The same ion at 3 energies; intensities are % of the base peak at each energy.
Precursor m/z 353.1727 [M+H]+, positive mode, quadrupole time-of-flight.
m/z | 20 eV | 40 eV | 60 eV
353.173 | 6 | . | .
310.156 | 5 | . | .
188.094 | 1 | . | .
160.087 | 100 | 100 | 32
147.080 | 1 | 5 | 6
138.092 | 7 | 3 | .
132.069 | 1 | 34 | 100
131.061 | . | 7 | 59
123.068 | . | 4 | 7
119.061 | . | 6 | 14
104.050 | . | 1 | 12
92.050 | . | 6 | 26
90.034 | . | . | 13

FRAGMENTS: 132.069 C8H8N2+, 131.061 C8H7N2+, 119.061 C7H7N2+, 104.050 C7H6N+, 92.050 C6H6N+, 90.034 C6H4N+
FORMULA: C18H20N6O2
SMILES: COc1ccc(C)cc1NC(=O)CNc1cccc(-n2nnnc2C)c1
